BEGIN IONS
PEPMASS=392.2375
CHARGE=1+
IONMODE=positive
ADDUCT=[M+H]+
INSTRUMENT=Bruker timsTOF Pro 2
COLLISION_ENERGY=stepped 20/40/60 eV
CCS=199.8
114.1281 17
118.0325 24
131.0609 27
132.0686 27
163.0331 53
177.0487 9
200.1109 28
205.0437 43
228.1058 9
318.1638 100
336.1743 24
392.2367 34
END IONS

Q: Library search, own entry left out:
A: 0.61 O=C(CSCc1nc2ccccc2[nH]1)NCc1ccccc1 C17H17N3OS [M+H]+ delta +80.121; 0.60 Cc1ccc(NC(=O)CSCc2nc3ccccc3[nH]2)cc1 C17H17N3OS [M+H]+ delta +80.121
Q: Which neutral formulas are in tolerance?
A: C18H34FN3O3S (-0.7 ppm), C18H31F6NO (-1.9 ppm), C21H33N3O2S (+2.2 ppm), C26H33NS (-8.0 ppm); 44 CHNOPSFCl formulas within 10 ppm
Q: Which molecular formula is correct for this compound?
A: C21H33N3O2S
Q: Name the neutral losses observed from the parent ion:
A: C4H8 (butene) to 336.1743
Q: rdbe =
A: 7
Q: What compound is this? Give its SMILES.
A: CN(C(=O)CSCC(=O)Nc1ccccc1NC(C)(C)C)C1CCCCC1
